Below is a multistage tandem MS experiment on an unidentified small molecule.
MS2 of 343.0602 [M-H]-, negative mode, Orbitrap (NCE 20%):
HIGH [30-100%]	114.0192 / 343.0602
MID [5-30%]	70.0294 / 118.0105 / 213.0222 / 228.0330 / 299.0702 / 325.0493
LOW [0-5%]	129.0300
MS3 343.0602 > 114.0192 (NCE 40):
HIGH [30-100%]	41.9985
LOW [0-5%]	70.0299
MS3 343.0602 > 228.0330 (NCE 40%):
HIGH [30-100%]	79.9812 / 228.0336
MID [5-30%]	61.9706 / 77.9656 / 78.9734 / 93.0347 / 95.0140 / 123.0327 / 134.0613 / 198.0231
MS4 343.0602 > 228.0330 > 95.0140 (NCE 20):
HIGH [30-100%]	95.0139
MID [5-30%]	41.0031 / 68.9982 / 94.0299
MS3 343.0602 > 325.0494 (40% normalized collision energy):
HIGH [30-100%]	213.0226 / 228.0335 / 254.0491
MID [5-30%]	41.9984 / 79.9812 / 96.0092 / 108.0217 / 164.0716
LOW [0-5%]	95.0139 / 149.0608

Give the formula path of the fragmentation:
C13H15N2O7S- -(C9H11NO4S)-> C4H4NO3-
C13H15N2O7S- -(C4H5NO3)-> C9H10NO4S-
C13H15N2O7S- -(H2O)-> C13H13N2O6S-
formula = C13H16N2O7S
smiles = NC(=O)CC(NS(=O)(=O)c1ccc2c(c1)OCCCO2)C(=O)O
